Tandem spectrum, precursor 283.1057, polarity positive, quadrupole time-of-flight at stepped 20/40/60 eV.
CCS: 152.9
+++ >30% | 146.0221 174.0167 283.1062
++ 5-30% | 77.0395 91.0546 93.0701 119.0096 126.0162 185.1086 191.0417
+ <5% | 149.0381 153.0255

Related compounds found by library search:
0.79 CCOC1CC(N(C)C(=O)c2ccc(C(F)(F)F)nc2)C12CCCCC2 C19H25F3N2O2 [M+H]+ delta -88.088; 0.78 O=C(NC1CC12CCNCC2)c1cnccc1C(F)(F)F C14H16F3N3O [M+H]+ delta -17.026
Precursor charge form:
[M+H-NH3]+
Which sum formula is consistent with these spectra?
C14H16F3N3O
Assign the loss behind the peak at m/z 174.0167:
C7H11N
Q: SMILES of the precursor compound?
C1CC2(CN)CCC1N2C(=O)c1cnccc1C(F)(F)F
